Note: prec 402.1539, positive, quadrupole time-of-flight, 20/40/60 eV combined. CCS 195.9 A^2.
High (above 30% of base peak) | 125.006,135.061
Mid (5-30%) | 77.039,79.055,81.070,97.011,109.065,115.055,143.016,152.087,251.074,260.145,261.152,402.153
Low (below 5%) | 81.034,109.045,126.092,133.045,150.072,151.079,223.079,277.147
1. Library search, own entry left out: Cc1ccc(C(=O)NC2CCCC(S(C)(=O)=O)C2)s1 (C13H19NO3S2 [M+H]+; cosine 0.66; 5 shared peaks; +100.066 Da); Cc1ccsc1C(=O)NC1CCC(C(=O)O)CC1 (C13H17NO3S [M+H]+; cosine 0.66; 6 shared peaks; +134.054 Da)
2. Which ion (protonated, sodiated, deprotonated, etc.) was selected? [M+H]+
3. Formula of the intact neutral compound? C22H24FNO3S
4. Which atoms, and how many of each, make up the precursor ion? C22H25FNO3S+
5. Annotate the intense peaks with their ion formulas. 260.145 C16H19FNO+; 152.087 C9H11FN+; 143.016 C6H7O2S+; 135.061 C9H8F+; 125.006 C6H5OS+; 109.065 C7H9O+; 97.011 C5H5S+; 81.070 C6H9+
6. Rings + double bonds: 11
7. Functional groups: amide; sulfone; benzene ring; aryl fluoride
8. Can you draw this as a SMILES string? O=C(NC1CC1c1cccc(F)c1)C1(S(=O)(=O)c2ccccc2)CCCCC1
